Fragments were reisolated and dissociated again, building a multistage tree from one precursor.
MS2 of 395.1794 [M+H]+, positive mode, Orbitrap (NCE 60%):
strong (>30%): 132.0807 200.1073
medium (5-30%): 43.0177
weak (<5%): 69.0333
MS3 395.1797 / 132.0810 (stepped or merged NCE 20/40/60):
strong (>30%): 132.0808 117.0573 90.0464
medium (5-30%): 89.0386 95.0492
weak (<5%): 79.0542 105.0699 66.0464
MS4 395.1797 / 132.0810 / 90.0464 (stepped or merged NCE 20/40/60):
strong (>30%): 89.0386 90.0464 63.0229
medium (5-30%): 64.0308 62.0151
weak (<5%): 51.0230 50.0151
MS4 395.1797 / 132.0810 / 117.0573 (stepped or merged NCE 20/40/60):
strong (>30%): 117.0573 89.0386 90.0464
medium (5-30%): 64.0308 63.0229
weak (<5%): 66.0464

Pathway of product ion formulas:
C23H27N2O2S+, minus C14H17NO2S gives C9H10N+, minus C2H4N gives C7H6+
C23H27N2O2S+, minus C14H17NO2S gives C9H10N+, minus CH3 gives C8H7N+
{"formula": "C23H26N2O2S", "smiles": "c1(-c2nc(CSCC(=O)NCCc3ccccc3)c(C)o2)ccc(CC)cc1", "name": "iCRT3"}
